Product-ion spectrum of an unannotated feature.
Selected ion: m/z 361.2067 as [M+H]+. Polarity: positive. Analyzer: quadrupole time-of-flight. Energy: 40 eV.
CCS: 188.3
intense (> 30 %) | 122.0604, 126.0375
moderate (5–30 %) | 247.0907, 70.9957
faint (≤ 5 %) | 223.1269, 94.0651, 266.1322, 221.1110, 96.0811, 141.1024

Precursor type [M+H]+; M(neutral) = 361.2067 - 1.0073 = 360.1994 Da.
Formula: C19H28N4OS, +2.9 ppm, RDBE 8 (one of 42 candidates at 10 ppm).
Fragment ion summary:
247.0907 C13H15N2OS+, loss of C6H14N2
223.1269 C12H19N2S+, loss of C7H10N2O
126.0375 C6H8NS+, loss of C13H21N3O
122.0604 C7H8NO+, loss of C12H21N3S
94.0651 C6H8N+, loss of C13H21N3OS
Observed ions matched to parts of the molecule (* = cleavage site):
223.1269 *CC1CCN(Cc2csc(CC)n2)CC1
126.0375 *Cc1csc(CC)n1
122.0604 *C(=O)c1c(C)ccn1C
94.0651 *c1c(C)ccn1C
Formula C19H28N4OS - structure CCc1nc(CN2CCC(CNC(=O)c3c(C)ccn3C)CC2)cs1.
